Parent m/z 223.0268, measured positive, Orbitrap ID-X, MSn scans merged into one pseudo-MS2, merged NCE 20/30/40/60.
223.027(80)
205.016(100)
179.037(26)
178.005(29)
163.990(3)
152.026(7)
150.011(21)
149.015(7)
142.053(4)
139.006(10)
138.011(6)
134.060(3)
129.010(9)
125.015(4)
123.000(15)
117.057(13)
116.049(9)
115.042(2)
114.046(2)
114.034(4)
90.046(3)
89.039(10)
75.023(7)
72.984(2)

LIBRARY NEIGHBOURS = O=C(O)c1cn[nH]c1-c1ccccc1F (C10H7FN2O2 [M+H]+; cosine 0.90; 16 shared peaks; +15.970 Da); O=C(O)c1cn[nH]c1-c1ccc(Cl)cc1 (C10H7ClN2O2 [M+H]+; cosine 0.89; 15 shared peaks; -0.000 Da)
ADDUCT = [M+H]+
FORMULA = C10H7ClN2O2
PRECURSOR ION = C10H8ClN2O2+
SMILES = O=C(O)c1cn[nH]c1-c1ccccc1Cl
